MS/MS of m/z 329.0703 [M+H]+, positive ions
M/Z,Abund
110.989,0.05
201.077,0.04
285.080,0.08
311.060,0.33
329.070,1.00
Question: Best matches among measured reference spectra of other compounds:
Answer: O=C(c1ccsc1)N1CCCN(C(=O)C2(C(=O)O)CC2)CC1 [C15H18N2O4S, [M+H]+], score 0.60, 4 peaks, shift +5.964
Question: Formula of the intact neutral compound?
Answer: C15H12N4O3S
Question: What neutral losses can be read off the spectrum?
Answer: H2O (water) to 311.060, CO2 (carbon dioxide) to 285.080
Question: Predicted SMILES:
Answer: Cc1nc(-c2cccc(NC(=O)c3ccc(C(=O)O)s3)c2)n[nH]1
Question: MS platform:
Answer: Orbitrap ID-X
Question: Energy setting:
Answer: 20% (normalized)
